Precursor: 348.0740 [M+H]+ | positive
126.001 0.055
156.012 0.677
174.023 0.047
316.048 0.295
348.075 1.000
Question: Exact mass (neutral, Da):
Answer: 347.0664
Question: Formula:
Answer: C12H12F3N5O2S
Question: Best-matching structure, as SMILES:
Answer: COCc1nc(C(=O)N2CCn3c(nnc3C(F)(F)F)C2)cs1
Question: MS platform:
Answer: Bruker timsTOF Pro 2
Question: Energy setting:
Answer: 20 eV
Question: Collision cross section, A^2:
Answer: 166.2
